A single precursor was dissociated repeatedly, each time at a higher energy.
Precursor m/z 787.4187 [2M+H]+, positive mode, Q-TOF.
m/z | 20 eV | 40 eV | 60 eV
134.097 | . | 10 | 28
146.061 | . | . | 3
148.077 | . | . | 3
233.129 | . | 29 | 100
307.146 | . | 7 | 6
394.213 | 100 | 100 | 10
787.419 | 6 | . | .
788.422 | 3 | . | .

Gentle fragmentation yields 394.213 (C23H28N3O3+) as the main ion, while stronger fragmentation makes 233.129 (C13H17N2O2+) the main ion.
Q: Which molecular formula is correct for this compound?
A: C23H27N3O3
Q: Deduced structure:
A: Cc1c(NCC(=O)N2c3ccccc3CC2C)cccc1C(=O)N1CCOCC1
